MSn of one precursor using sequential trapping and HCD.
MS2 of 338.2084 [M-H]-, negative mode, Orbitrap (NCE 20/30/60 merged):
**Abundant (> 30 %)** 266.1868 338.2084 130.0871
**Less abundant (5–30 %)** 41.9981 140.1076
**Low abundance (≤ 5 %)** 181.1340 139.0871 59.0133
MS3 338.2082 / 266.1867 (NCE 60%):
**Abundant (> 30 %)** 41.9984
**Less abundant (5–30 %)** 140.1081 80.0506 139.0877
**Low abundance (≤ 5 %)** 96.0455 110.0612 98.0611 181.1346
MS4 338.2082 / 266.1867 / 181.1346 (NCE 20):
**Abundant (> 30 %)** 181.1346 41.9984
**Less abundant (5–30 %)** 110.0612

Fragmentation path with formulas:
C17H28N3O4-, minus C3H4O2 gives C14H24N3O2-, minus C4H7NO gives C10H17N2O-
Question: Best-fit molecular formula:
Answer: C17H29N3O4
Question: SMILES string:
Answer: CC(C)N(CCC(=O)O)C(=O)C1CCCN(C(=O)N2CCCC2)C1
